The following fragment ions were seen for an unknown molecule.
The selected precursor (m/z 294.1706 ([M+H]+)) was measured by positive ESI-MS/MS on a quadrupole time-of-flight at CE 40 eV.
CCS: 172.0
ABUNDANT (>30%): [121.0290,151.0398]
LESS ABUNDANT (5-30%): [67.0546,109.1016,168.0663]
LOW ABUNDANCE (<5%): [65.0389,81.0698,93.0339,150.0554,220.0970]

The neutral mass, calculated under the [M+H]+ assumption, is 294.1706 - 1.0073 = 293.1633 Da.
Within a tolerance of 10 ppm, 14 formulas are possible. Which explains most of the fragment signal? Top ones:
C16H23NO4 +2.1 ppm, 97%
C14H25F2NOS +2.8 ppm, 74%
C11H24ClN5O2 +5.0 ppm, 74%
C10H24N5O3P +5.6 ppm, 14%
C14H20FN5O -6.4 ppm, 14%
C16H23NO4 was retained as the molecular formula: +2.1 ppm, RDBE 6, best fragment agreement.
Breaking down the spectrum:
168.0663 C8H10NO3+, loss of C8H14O
151.0398 C8H7O3+, loss of C8H17NO
121.0290 C7H5O2+, loss of C9H19NO2
109.1016 C8H13+, loss of C8H11NO4
81.0698 C6H9+, loss of C10H15NO4
67.0546 C5H7+, loss of C11H17NO4
These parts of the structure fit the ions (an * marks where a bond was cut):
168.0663 *NC(=O)c1occ2c1CCOC2
151.0398 *C(=O)c1occ2c1CCOC2
121.0290 *c1occ2c1CCOC2
What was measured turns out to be CC1(C)CC(NC(=O)c2occ3c2CCOC3)C(C)(C)O1, i.e. C16H23NO4.
